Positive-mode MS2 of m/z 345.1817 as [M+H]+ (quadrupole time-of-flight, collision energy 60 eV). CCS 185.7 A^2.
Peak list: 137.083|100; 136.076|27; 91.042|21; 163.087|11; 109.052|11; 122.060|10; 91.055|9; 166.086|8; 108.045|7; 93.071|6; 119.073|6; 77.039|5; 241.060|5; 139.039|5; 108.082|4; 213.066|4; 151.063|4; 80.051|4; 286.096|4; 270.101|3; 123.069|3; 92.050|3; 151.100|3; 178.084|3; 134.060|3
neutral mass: 344.1736
fragments: 137.083 C8H11NO+; 136.076 C8H10NO+; 91.042 C6H5N+
diagnostic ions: 77.039 = phenyl
formula: C19H24N2O4
smiles: CCCc1cc(C(=O)N(CC)c2ccc(OC)c(OC)c2)cc(=O)[nH]1
